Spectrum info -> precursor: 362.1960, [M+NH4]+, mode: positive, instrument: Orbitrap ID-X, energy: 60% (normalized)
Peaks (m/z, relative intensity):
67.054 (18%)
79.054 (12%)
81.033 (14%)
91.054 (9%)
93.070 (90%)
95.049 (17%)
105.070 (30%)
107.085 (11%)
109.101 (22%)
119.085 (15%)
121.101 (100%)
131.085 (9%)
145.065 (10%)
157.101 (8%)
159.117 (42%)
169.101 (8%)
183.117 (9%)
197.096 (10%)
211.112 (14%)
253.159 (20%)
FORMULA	C20H24O5
SMILES	C1CC2(C)C(=O)OC13C1(CC(c4ccoc4)OC1=O)C(C)CCC23C
NAME	Isochiliolide lactone
